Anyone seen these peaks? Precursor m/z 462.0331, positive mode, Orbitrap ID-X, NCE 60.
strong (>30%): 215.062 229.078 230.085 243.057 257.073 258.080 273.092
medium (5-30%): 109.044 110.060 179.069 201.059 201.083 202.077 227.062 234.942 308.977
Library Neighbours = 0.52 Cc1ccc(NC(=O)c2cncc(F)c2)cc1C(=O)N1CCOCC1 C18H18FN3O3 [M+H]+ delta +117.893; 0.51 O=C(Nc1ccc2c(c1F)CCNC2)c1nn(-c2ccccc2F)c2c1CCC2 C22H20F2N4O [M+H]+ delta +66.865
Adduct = [M+H]+
Formula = C16H17FIN3O4
Fragments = 258.080 C14H11FN2O2+, 257.073 C14H10FN2O2+, 230.085 C13H11FN2O+, 229.078 C13H10FN2O+, 227.062 C13H8FN2O+, 201.083 C12H10FN2+
Class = Pyridines and derivatives / Pyridinecarboxylic acids and derivatives
Smiles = Cc1cc(C(=O)NOCCO)c(Nc2ccc(I)cc2F)n(C)c1=O
